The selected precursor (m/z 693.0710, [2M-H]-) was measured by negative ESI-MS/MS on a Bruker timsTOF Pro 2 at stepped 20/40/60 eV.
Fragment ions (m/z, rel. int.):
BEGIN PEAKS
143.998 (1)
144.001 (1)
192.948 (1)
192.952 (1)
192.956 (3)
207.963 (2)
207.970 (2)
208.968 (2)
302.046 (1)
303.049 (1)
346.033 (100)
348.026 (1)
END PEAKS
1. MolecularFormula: C14H15ClFNO4S
2. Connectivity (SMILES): O=C(O)C1CC12CCN(S(=O)(=O)c1cc(F)ccc1Cl)CC2
